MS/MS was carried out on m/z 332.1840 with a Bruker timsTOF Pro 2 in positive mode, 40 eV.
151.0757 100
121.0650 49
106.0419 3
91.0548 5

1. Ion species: [M+Na]+
2. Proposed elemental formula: C17H27NO4
3. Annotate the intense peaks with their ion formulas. 151.0757 C9H11O2+, 121.0650 C8H9O+, 91.0548 C7H7+
4. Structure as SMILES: COc1cc(OC)ccc1CN(C(=O)COCC)C(C)(C)C
